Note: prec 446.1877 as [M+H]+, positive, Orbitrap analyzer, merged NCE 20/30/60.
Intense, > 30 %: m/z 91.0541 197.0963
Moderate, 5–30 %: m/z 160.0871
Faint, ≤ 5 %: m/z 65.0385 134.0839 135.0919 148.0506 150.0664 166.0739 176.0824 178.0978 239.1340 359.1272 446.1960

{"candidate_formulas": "C26H24FN3O3 (+0.6 ppm), C21H25ClFN7O (+2.5 ppm), C15H27ClF3N7O3 (-2.6 ppm), C18H31N5O4S2 (-3.0 ppm), C13H28F5N5O4S (+5.0 ppm); 88 CHNOPSFCl formulas within 5 ppm", "formula": "C26H24FN3O3", "smiles": "O=C(O)c1cnc(CN(Cc2ccc(F)cc2)Cc2ccc(OCc3ccccc3)cc2)[nH]1"}
